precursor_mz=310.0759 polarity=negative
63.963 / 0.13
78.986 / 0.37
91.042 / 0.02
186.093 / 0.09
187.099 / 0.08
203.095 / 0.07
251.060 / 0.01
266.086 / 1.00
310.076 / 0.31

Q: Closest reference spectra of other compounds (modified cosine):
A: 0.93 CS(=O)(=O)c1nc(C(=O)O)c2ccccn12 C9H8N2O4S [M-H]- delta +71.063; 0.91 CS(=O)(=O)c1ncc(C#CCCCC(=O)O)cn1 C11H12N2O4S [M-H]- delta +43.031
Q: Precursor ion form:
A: [M-H]-
Q: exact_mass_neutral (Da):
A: 311.0827
Q: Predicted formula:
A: C14H17NO5S
Q: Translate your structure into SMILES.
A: C1CC1(CC)C(=O)Nc1cc(C(=O)O)cc(S(C)(=O)=O)c1
Q: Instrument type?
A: Bruker timsTOF Pro 2
Q: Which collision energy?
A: 20/40/60 eV combined
Q: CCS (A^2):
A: 183.4
